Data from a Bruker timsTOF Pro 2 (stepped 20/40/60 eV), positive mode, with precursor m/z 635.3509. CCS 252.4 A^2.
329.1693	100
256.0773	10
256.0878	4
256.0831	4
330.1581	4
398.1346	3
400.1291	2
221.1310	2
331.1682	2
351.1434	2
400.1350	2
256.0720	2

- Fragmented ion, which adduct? [2M+Na]+
- Neutral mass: 306.1804
- What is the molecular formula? C14H22N6O2
- Can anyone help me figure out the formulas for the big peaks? 256.0831 C12H10N5O2+
- Structure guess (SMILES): CCN(CC(=O)NC(C)(C)C)c1nc2c(cnn2C)c(=O)[nH]1
- Putative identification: N-tert-butyl-2-[ethyl({1-methyl-4-oxo-1H,4H,5H-pyrazolo[3,4-d]pyrimidin-6-yl})amino]acetamide
